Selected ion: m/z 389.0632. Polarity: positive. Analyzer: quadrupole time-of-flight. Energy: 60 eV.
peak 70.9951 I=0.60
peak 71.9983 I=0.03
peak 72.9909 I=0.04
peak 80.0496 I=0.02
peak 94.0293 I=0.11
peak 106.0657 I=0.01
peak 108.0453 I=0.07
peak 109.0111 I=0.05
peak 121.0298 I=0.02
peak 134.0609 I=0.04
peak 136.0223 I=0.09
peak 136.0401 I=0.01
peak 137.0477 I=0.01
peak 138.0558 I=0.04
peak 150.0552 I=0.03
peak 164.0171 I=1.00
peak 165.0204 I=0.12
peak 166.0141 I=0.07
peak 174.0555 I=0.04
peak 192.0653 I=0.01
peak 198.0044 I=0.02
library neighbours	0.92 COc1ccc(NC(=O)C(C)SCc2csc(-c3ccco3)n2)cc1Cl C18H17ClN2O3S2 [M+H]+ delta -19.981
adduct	[M+H]+
candidate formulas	C17H14FN4O2PS (0.0 ppm), C18H16N2O4S2 (+2.0 ppm), C14H22ClFO5S2 (-5.7 ppm), C13H16F3O8P (+6.3 ppm), C14H18FN4O2PS2 (-8.7 ppm); 224 CHNOPSFCl formulas within 10 ppm
formula	C18H16N2O4S2
rdbe	12
smiles	S(CCC(=O)Nc1ccc2c(c1)OCO2)Cc1csc(-c2ccco2)n1
name	N-(1,3-dioxaindan-5-yl)-3-({[2-(furan-2-yl)-1,3-thiazol-4-yl]methyl}sulfanyl)propanamide
